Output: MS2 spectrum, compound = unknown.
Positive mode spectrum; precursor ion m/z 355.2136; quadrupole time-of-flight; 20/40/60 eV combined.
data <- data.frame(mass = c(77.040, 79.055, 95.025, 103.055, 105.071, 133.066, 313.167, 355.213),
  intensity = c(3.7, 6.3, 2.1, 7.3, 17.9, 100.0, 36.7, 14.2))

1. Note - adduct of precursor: [M+H]+
2. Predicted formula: C20H26N4O2
3. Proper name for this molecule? 1-(4-ethylbenzoyl)-4-[1-(propan-2-yl)-1H-pyrazole-5-carbonyl]piperazine
4. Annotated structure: CCc1ccc(C(=O)N2CCN(C(=O)c3ccnn3C(C)C)CC2)cc1
